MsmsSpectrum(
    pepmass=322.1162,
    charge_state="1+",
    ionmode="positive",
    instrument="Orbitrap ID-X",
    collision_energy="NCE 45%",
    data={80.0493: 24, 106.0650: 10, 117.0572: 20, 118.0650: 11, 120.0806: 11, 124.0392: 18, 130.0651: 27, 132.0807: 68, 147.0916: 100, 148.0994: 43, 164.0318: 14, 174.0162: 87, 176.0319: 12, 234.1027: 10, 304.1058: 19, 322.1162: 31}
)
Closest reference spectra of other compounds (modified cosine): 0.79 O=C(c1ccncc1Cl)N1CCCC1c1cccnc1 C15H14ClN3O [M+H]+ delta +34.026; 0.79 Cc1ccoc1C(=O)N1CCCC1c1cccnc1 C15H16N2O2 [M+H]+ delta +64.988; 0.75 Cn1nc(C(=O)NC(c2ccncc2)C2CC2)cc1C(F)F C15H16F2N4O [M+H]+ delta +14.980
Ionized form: [M+H]+
Best-fit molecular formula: C16H14F3N3O
Which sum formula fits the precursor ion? C16H15F3N3O+
What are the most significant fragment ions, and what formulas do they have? 174.0162 C7H3F3NO+; 148.0994 C9H12N2+; 147.0916 C9H11N2+; 132.0807 C9H10N+; 130.0651 C9H8N+
Any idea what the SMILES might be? O=C(c1ccc(C(F)(F)F)nc1)N1CCCC1c1cccnc1
